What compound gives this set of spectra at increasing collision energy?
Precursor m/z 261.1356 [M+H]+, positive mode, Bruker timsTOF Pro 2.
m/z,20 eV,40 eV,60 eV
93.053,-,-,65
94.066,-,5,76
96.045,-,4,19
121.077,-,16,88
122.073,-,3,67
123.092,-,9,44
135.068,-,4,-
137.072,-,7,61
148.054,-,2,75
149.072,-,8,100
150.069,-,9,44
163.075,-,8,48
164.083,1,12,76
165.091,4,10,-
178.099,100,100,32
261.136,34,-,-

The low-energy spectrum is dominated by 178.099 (C9H12N3O+), the high-energy spectrum by 149.072 (C8H9N2O+).
Formula	C13H16N4O2
Smiles	Cc1cc(CN2CCc3nn(C)c(=O)cc3C2)on1
